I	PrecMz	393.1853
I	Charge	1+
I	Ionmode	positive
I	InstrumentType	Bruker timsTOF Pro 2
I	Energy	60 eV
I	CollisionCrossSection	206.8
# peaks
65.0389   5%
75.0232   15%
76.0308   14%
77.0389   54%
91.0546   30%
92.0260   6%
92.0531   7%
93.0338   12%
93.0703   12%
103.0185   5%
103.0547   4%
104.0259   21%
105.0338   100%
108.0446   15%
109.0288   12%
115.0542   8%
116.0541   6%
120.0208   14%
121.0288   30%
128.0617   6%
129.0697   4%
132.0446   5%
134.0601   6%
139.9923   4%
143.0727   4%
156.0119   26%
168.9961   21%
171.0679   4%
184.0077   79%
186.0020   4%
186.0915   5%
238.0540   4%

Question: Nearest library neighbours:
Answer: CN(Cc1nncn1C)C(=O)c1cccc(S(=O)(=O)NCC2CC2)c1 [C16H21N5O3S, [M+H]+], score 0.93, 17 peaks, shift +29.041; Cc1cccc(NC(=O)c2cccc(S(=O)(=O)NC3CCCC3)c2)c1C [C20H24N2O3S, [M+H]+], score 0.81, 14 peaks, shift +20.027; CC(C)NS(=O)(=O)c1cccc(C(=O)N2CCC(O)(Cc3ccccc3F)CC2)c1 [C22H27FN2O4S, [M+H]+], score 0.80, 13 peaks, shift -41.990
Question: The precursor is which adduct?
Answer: [M+H]+
Question: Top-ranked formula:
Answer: C20H28N2O4S
Question: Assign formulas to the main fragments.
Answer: 184.0077 C7H6NO3S+, 105.0338 C7H5O+, 77.0389 C6H5+
Question: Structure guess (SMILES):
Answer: CCOC1CC2(CCN(C(=O)c3cccc(S(=O)(=O)NCC4CC4)c3)C2)C1
